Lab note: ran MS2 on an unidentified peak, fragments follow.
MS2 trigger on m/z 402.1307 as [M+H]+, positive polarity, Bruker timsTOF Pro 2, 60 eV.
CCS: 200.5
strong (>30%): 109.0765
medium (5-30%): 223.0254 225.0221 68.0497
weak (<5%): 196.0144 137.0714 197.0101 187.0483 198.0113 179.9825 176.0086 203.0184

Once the [M+H]+ adduct is accounted for, M = 402.1307 - 1.0073 = 401.1234 Da.
Formula: C17H19ClF3N5O, +1.0 ppm, RDBE 9 (one of 151 candidates at 10 ppm).
Explaining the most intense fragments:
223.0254 C8H7ClF3N2+, loss of C9H13N3O
109.0765 C6H9N2+, loss of C11H11ClF3N3O
68.0497 C4H6N+, loss of C13H14ClF3N4O
Each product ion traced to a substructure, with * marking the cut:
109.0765 *Cc1c(C)n[nH]c1C
Everything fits c1(Cl)cc(C(F)(F)F)cnc1N1CCN(C(=O)Cc2c(C)n[nH]c2C)CC1, a C17H19ClF3N5O molecule.
